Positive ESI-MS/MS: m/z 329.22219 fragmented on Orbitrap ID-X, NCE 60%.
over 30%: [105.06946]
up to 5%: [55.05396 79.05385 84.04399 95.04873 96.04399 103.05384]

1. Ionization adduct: [M+H]+
2. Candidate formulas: C20H28N2O2 (-0.5 ppm), C17H32ClF3 (+1.4 ppm), C15H29ClN6 (+2.1 ppm), C17H29FN2O3 (-4.0 ppm); 11 CHNOPSFCl formulas within 5 ppm
3. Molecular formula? C20H28N2O2
4. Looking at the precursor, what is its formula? C20H29N2O2+
5. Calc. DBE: 8
6. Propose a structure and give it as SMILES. Cc1ccc(CN2CC(C(=O)NC3CCCCCC3)CC2=O)cc1
